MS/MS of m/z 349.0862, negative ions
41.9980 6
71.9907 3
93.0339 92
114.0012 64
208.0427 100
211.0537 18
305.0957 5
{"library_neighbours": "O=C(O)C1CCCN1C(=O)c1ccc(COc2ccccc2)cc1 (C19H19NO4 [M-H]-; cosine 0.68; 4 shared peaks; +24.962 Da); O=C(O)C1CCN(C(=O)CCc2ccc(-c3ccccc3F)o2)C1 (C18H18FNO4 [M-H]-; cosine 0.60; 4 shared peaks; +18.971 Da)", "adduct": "[M-H]-", "neutral_mass": "350.0936", "candidate_formulas": "C16H18N2O5S (-0.5 ppm), C16H24ClFOS2 (-1.8 ppm), C9H21ClFN4O5P (+3.6 ppm), C8H18Cl2F2N8O (-4.0 ppm); 56 CHNOPSFCl formulas within 5 ppm", "formula": "C16H18N2O5S", "fragments": "305.0957 C15H17N2O3S-, 211.0537 C9H11N2O2S-, 41.9980 CNO-", "diagnostic_ions": "41.9980 = cyanate", "class": "Carboxylic acids and derivatives", "np_class": "Amino acids and Peptides; β-lactams; Penicillins", "smiles": "CC1(C)SC2C(NC(=O)COc3ccccc3)C(=O)N2C1C(=O)O", "name": "penicillin v", "instrument": "Orbitrap ID-X", "collision_energy": "NCE 15/20/60 merged"}
